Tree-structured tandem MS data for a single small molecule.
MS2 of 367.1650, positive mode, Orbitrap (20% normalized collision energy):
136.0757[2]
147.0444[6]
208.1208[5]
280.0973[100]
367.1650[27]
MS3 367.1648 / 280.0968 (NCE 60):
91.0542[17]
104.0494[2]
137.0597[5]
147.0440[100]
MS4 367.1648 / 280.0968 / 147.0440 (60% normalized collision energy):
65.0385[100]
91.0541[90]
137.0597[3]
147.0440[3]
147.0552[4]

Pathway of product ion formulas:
C21H23N2O4+, minus C4H9NO gives C17H14NO3+, minus C8H7NO gives C9H7O2+
Adduct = [M+H]+
Formula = C21H22N2O4
Smiles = Cc1c(NC(=O)c2ccc3c(c2)CCO3)cccc1C(=O)N1CCOCC1
